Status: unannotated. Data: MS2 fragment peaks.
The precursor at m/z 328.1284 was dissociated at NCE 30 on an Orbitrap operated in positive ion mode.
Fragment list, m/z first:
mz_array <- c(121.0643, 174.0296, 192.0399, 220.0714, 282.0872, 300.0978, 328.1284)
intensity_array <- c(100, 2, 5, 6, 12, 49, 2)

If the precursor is [M+H]+, then M = 328.1284 - 1.0073 = 327.1211 Da.
How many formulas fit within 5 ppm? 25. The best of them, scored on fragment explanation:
C13H21F3NO3P 0.0 ppm, 100%
C11H18N7O3P +0.8 ppm, 100%
C10H14FN9O3 +2.3 ppm, 100%
C17H17N3O4 -2.4 ppm, 100%
C10H17N9O2S -4.5 ppm, 100%
Result: C17H17N3O4 (-2.4 ppm, RDBE 11). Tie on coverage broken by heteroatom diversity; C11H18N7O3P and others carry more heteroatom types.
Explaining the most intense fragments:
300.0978 C15H14N3O4+, loss of ethylene (C2H4)
282.0872 C15H12N3O3+, loss of ethanol (C2H6O)
220.0714 C10H10N3O3+, loss of C7H8O
192.0399 C8H6N3O3+, loss of C9H12O
121.0643 C8H9O+, loss of C9H9N3O3; methoxybenzyl
For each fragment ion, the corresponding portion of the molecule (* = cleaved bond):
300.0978 *OC(=O)c1c[nH]c2c(cnn2Cc2ccc(OC)cc2)c1=O
282.0872 *C(=O)c1c[nH]c2c(cnn2Cc2ccc(OC)cc2)c1=O
220.0714 *Cn1ncc2c(=O)c(C(=O)OCC)c[nH]c21
121.0643 *Cc1ccc(OC)cc1
So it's CCOC(=O)c1c[nH]c2c(cnn2Cc2ccc(OC)cc2)c1=O, which fits C17H17N3O4.
